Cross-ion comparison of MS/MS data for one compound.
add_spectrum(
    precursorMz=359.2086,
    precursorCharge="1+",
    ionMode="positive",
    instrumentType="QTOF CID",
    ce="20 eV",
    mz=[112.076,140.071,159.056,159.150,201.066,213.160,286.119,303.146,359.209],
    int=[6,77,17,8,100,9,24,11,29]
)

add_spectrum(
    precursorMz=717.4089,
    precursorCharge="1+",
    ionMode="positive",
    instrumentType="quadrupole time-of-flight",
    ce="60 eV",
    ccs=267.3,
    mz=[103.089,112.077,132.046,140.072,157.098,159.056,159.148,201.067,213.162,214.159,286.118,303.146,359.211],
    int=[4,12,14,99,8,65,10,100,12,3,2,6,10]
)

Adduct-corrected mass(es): 358.2013 from 359.2086 as [M+H]+, 358.2008 from 717.4089 as [2M+H]+.
Formula	C19H26N4O3
Fragments	from the [2M+H]+ precursor, 201.067 C11H9N2O2+; 159.148 C8H19N2O+; 159.056 C9H7N2O+; 140.072 C7H10NO2+; 112.077 C6H10NO+
Name	N-[(tert-butylcarbamoyl)methyl]-N-ethyl-3-(4-oxo-1,4-dihydrocinnolin-1-yl)propanamide
Smiles	CCN(CC(=O)NC(C)(C)C)C(=O)CCn1ncc(=O)c2ccccc21
